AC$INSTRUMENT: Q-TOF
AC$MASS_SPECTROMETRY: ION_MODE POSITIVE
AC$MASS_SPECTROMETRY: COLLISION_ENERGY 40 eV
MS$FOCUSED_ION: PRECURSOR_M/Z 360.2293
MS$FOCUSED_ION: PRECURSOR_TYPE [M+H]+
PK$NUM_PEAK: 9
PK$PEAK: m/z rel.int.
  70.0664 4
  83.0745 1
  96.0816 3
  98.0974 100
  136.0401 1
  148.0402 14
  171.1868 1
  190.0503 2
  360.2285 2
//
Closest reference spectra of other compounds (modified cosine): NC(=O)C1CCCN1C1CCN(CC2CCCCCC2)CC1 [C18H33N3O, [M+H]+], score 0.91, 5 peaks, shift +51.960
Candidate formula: C20H29N3O3
Annotate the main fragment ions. 148.0402 C8H6NO2+, 98.0974 C6H12N+, 70.0664 C4H8N+
Detected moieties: amide, tertiary amine, benzene ring, piperidine
SMILES: CC(C)CN(C(=O)CCn1c(=O)oc2ccccc21)C1CCN(C)CC1
Which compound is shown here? N-(1-methylpiperidin-4-yl)-N-(2-methylpropyl)-3-(2-oxo-2,3-dihydro-1,3-benzoxazol-3-yl)propanamide
